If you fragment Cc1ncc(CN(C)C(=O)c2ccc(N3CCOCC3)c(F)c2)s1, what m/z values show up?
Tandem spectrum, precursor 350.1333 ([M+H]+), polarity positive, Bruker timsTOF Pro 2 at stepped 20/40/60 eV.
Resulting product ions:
- Intense: 208.0776 [C11H11FNO2+]	350.1334 [C17H21FN3O2S+]
- Moderate: 112.0224
- Faint: 109.0457 [C7H6F+]	136.0561 [C8H7FN+]	164.0510 [C9H7FNO+]	180.0825 [C10H11FNO+]	239.1197 [C12H16FN2O2+]
